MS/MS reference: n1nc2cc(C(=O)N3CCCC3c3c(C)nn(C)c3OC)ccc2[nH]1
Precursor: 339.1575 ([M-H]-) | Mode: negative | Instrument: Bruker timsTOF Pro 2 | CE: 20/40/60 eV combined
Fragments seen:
89.027 [4] 90.035 [6] 117.034 [48] 145.029 [8] 163.075 [4] 173.047 [12] 178.099 [25] 187.063 [32] 296.129 [6] 324.134 [4] 339.158 [100]
